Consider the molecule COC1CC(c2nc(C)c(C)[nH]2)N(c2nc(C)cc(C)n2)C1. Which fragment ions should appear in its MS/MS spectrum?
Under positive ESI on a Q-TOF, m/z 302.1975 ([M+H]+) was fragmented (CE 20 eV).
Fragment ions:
strong (>30%): 147.0923 [C9H11N2+] 206.1296 [C11H16N3O+] 302.1982 [C16H24N5O+]
medium (5-30%): 97.0764 [C5H9N2+] 124.0877 [C6H10N3+] 174.1037 [C10H12N3+] 180.1141 [C9H14N3O+] 270.1718 [C15H20N5+]
weak (<5%): 179.1188 [C10H15N2O+]
